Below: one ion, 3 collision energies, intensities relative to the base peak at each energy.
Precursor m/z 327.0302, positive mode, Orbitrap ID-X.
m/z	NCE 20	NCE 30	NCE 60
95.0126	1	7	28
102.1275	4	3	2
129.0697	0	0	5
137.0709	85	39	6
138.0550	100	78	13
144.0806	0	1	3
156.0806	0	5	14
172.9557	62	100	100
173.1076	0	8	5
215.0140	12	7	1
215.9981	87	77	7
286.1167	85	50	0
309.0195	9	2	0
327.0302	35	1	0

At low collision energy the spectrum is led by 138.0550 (C7H8NO2+); at high energy, 172.9557 (C7H3Cl2O+) takes over.
- Determine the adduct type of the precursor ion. [M+H]+
- Fragmentation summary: 215.9981 C9H8Cl2NO+, 215.0140 C9H9Cl2N2+, 172.9557 C7H3Cl2O+, 138.0550 C7H8NO2+, 137.0709 C7H9N2O+, 95.0126 C5H3O2+
- Composition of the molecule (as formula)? C14H12Cl2N2O3
- Which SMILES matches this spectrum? O=C(NCCNC(=O)c1ccc(Cl)cc1Cl)c1ccco1
